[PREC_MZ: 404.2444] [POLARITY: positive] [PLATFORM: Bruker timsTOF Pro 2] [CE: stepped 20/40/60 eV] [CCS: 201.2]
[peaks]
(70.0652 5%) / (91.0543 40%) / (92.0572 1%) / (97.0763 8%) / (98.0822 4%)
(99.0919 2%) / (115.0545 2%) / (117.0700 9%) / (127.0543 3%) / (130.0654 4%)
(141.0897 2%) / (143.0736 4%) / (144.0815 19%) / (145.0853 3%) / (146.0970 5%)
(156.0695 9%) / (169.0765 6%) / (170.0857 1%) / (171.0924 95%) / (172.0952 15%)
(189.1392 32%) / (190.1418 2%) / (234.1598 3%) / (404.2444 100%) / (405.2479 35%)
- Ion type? [M+H]+
- What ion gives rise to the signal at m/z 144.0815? C10H10N+
- Product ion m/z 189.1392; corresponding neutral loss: C12H13N3O
- Formula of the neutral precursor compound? C24H29N5O
- Give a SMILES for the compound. CC(NC(=O)CN1CCN(Cc2ccccc2)CC1)c1ccc(-n2ccnc2)cc1
